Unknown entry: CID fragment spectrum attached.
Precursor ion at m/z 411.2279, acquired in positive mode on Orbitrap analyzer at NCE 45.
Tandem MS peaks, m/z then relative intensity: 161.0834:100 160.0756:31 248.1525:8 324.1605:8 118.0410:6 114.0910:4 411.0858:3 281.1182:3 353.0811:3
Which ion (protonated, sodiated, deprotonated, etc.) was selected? [M+H]+
Calc. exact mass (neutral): 410.2206
Give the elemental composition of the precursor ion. C24H31N2O4+
Which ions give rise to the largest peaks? 248.1525 C14H20N2O2+, 161.0834 C10H11NO+, 160.0756 C10H10NO+
Label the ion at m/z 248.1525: C14H20N2O2+
Mass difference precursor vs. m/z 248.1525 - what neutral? C10H11O2
Chemical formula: C24H30N2O4
Double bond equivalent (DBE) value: 11
What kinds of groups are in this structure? amide, tertiary amine, benzene ring, morpholine
Give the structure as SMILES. CC1(C)Cc2cccc(OCc3ccc(C(=O)NCCN4CCOCC4)cc3)c2O1
